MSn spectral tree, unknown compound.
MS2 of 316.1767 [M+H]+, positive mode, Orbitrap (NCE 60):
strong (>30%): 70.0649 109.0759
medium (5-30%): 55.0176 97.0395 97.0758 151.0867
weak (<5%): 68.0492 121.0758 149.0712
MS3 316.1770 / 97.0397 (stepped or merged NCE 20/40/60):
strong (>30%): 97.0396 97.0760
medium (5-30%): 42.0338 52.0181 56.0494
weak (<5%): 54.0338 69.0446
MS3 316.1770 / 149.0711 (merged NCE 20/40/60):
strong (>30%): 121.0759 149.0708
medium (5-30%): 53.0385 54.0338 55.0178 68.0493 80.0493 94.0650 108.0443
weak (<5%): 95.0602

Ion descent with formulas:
C16H22N5O2+, minus C12H17N3O gives C4H5N2O+
C16H22N5O2+, minus C8H13N3O gives C8H9N2O+
1. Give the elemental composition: C16H21N5O2
2. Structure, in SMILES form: Cc1n[nH]c(C)c1CCC(=O)N1CCC(Oc2cccnn2)C1
